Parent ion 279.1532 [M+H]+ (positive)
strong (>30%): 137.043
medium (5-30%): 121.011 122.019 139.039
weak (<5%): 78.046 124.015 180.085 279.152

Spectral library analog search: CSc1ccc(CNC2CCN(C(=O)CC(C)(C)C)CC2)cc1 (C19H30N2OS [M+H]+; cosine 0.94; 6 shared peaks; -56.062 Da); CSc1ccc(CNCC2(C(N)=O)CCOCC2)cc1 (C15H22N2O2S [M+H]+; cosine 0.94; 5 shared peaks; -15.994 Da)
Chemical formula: C15H22N2OS
Write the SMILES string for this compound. CSc1ccc(CN(C)CCC(=O)NC2CC2)cc1
Title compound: N-cyclopropyl-3-[methyl({[4-(methylsulfanyl)phenyl]methyl})amino]propanamide
Which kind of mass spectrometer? Bruker timsTOF Pro 2
Collision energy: 20/40/60 eV combined
Collision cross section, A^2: 169.9
